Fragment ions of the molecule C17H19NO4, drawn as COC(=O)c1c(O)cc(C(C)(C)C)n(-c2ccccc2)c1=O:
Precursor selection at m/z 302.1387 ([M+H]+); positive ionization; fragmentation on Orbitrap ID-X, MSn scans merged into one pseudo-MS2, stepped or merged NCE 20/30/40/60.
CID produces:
S [over 30%]: [240.0655 [C14H10NO3+] 270.1125 [C16H16NO3+]]
M [5 to 30%]: [202.1226 [C13H16NO+] 236.0706 [C15H10NO2+] 237.0784 [C15H11NO2+] 239.0576 254.0810 [C15H12NO3+] 255.0889 [C15H13NO3+] 288.1231 [C16H18NO4+] 302.1384 [C17H20NO4+]]
